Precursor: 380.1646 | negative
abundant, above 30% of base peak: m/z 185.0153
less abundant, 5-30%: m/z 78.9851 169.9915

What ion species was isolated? [M-H]-. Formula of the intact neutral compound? C18H27N3O4S. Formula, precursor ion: C18H26N3O4S-. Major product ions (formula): 185.0153 C7H7NO3S-, 169.9915 C6H4NO3S-, 78.9851 CH3O2S-. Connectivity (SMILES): CS(=O)(=O)Nc1ccc(OCCNC(=O)N2CCC3(CCC3)CC2)cc1. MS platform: Bruker timsTOF Pro 2. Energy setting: 40 eV. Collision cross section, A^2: 186.8.
